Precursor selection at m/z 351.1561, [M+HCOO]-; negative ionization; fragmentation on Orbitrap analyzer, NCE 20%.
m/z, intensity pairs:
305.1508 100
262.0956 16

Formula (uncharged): C16H22N2O4
Peak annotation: 305.1508 C16H21N2O4-, 262.0956 C13H14N2O4-
Connectivity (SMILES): COc1cc(NC(=O)C2CCCC(=O)N2)ccc1OC(C)C
